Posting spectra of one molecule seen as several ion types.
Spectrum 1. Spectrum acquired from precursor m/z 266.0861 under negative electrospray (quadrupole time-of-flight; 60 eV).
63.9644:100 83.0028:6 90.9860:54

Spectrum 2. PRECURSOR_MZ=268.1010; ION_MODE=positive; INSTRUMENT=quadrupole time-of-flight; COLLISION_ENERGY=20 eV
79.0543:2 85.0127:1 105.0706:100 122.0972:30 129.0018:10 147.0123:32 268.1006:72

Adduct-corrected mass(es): 267.0934 from 266.0861 as [M-H]-, 267.0937 from 268.1010 as [M+H]+.
Q: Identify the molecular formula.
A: C13H17NO3S
Q: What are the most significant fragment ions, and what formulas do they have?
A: from the [M+H]+ precursor, 147.0123 C5H7O3S+, 129.0018 C5H5O2S+, 122.0972 C8H12N+, 105.0706 C8H9+
Q: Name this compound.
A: 1,1-dioxo-N-(2-phenylethyl)-1lambda6-thiolane-3-carboxamide
Q: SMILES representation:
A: O=C(NCCc1ccccc1)C1CCS(=O)(=O)C1
